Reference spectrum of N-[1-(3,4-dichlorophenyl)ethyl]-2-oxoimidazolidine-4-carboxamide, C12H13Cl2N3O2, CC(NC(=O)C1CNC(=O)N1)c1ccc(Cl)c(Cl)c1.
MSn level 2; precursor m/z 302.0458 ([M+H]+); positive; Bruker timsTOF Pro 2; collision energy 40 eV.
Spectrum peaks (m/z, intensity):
intermediate (5 to 30%): 101.0385,102.0477,103.0556,138.0231. dominant (over 30%): 85.0404,137.0162,172.9923.
Ion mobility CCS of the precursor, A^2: 175.3
